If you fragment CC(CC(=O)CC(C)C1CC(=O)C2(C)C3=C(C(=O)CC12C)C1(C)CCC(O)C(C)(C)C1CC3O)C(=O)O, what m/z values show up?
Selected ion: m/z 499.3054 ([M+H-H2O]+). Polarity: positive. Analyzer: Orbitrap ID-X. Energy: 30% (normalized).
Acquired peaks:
95.0851/0.25 C7H11+
109.1008/0.32 C8H13+
121.0643/0.30 C8H9O+
139.0750/0.31 C8H11O2+
199.1113/0.23 C14H15O+
213.1273/0.42 C15H17O+
225.1273/0.30 C16H17O+
239.1430/0.38 C17H19O+
293.1543/0.20 C20H21O2+
333.2221/0.23 C24H29O+
337.1798/0.68 C22H25O3+
351.1950/1.00 C23H27O3+
355.1907/0.25 C22H27O4+
369.2063/0.82 C23H29O4+
373.1998/0.19 C22H29O5+
387.2182/0.41 C23H31O5+
445.2740/0.20 C30H37O3+
463.2847/0.25 C30H39O4+
481.2944/0.75 C30H41O5+
499.3059/0.24 C30H43O6+
